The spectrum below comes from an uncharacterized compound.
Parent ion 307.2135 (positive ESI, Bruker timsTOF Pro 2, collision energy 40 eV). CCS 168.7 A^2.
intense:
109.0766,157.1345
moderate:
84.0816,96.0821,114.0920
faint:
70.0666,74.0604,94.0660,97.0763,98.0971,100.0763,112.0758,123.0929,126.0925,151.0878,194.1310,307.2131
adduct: [M+H]+
precursor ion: C16H27N4O2+
fragments: 157.1345 C8H17N2O+, 151.0878 C8H11N2O+, 114.0920 C6H12NO+, 109.0766 C6H9N2+, 96.0821 C6H10N+, 84.0816 C5H10N+
formula: C16H26N4O2
rdbe: 6
smiles: Cc1c(CCC(=O)N2CCOC3CCN(C)CC32)cnn1C
